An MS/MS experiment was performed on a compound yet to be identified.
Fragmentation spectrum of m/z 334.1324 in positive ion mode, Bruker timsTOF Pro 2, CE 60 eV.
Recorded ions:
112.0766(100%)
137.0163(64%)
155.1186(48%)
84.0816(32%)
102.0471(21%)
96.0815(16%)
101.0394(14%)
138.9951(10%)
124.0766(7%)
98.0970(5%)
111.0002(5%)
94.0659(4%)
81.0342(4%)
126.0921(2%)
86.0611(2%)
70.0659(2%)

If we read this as [M+H]+, the neutral should be 334.1324 - 1.0073 = 333.1251 Da.
Neutral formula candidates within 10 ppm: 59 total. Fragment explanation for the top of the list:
C13H21FN3O4P -0.7 ppm, 99%
C17H20ClN3O2 +2.2 ppm, 99%
C16H20N3O3P +2.7 ppm, 99%
C10H17ClFN9O +6.8 ppm, 99%
C9H17FN9O2P +7.3 ppm, 99%
C16H20N3O3P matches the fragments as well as C17H20ClN3O2; still, the formula is C17H20ClN3O2 (+2.2 ppm, RDBE 9).
The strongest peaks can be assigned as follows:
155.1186 C8H15N2O+, loss of C9H6ClNO
124.0766 C7H10NO+, loss of C10H11ClN2O
112.0766 C6H10NO+, loss of C11H11ClN2O
111.0002 C6H4Cl+, loss of C11H17N3O2
98.0970 C6H12N+, loss of C11H9ClN2O2
96.0815 C6H10N+, loss of C11H11ClN2O2
84.0816 C5H10N+, loss of C12H11ClN2O2; tetrahydropyridinium (piperidine type)
The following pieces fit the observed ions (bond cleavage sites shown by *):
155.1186 *CN1CCCC(C(=O)NC)C1
124.0766 *CN1CCCC(C(*)=O)C1
111.0002 *c1cccc(Cl)c1
98.0970 *CN1CCCC(*)C1
Structure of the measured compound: 1-{[5-(3-chlorophenyl)-1,3-oxazol-2-yl]methyl}-N-methylpiperidine-3-carboxamide, C17H20ClN3O2, CNC(=O)C1CCCN(Cc2ncc(-c3cccc(Cl)c3)o2)C1.
